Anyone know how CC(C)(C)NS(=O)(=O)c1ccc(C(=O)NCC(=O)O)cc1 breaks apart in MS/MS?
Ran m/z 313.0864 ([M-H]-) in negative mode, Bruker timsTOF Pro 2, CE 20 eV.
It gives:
313.086; 0.47
269.096; 0.95
241.101; 0.36
214.091; 0.09
212.075; 1.00
205.134; 0.08
136.043; 0.07
Ion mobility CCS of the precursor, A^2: 184.6
